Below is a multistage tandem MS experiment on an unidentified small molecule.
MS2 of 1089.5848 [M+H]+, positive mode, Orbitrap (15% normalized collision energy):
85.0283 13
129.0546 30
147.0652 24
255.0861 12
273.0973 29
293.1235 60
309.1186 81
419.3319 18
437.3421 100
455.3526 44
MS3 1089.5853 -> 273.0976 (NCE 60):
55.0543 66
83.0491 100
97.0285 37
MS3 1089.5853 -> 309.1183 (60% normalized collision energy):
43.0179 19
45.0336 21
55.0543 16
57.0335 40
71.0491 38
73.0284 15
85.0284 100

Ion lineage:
C54H89O22+ -(C42H72O15)-> C12H17O7+
C54H89O22+ -(C42H68O13)-> C12H21O9+
Formula: C54H88O22
Class: Prenol lipids / Terpene glycosides
Smiles: CC1OC(OC2C(CO)OC(OC3C(O)C(CO)OC(OC4CCC5(C)C(CCC6(C)C5C=CC57OCC8(CCC(C)(C)CC85)C(O)CC67C)C4(C)CO)C3OC3OC(C)C(O)C(O)C3O)C(O)C2O)C(O)C(O)C1O
